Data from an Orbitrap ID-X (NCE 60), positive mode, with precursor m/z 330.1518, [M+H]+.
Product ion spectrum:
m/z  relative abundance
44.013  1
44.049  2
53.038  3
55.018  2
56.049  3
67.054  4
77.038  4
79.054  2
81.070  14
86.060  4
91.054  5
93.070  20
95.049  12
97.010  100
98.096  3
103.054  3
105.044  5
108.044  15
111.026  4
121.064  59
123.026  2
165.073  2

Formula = C19H23NO2S
Smiles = C1CCCC1(CNC(=O)C(C)Oc1ccccc1)c1ccsc1
